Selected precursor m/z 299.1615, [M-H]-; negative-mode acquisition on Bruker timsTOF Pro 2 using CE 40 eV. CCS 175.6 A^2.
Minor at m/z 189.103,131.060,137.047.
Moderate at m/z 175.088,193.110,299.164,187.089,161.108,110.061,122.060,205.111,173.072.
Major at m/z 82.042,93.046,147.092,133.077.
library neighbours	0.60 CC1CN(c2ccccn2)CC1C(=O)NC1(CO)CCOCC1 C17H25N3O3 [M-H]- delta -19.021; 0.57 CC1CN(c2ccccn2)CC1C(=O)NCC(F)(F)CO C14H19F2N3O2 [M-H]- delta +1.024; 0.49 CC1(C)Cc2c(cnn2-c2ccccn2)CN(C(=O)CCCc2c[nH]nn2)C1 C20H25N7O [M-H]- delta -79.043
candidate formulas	C12H26F2N2O2S (+1.6 ppm), C15H20N6O (-3.6 ppm), C9H25ClN6O3 (+3.7 ppm), C14H27ClF2O2 (+6.7 ppm), C14H25ClN4O (-9.7 ppm); 22 CHNOPSFCl formulas within 10 ppm
formula	C15H20N6O
precursor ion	C15H19N6O-
groups	amide; pyridine; pyrrolidine
smiles	CC1CN(c2ccccn2)CC1C(=O)NCc1ncnn1C
